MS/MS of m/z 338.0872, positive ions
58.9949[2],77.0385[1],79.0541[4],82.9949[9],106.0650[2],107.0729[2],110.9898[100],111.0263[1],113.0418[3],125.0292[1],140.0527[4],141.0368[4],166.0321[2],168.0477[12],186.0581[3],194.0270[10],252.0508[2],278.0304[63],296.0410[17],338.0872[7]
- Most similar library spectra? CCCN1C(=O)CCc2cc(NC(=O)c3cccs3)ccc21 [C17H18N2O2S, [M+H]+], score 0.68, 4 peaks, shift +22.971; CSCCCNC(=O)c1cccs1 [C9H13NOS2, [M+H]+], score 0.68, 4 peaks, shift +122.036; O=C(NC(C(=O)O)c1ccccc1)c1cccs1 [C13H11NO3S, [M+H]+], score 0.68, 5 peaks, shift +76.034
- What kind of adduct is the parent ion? [M+H]+
- Formula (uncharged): C16H19NO3S2
- Precursor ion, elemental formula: C16H20NO3S2+
- Annotated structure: CCc1c(C)sc(NC(=O)c2cccs2)c1C(=O)OC(C)C
- Instrument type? Orbitrap ID-X, MSn scans merged into one pseudo-MS2
- Collision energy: stepped or merged NCE 20/30/40/60
